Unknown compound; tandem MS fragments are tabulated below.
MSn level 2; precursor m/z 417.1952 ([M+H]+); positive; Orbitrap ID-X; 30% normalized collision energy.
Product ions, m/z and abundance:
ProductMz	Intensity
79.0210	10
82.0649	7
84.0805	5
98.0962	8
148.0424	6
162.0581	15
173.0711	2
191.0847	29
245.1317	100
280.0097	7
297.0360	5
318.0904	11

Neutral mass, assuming [M+H]+: 417.1952 - 1.0073 = 416.1879 Da.
Elemental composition C21H28N4O3S (-0.7 ppm, RDBE 10), picked from 60 formulas within 5 ppm.
Diagnostic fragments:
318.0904 C15H16N3O3S+, loss of C6H13N
245.1317 C11H21N2O2S+, loss of C10H8N2O
191.0847 C7H15N2O2S+, loss of C14H14N2O
162.0581 C6H12NO2S+, loss of C15H17N3O
148.0424 C5H10NO2S+, loss of C16H19N3O
98.0962 C6H12N+, loss of C15H17N3O3S
82.0649 C5H8N+, loss of C16H21N3O3S
Substructures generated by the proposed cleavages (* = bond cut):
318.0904 *S(=O)(=O)N1CCC(COc2ccc(-c3ccccc3)nn2)C1
245.1317 *CC1CCN(S(=O)(=O)N2CCCCCC2)C1
162.0581 *S(=O)(=O)N1CCCCCC1
148.0424 *CC1CCN(S(*)(=O)=O)C1
So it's O=S(=O)(N1CCCCCC1)N1CCC(COc2ccc(-c3ccccc3)nn2)C1, which fits C21H28N4O3S.
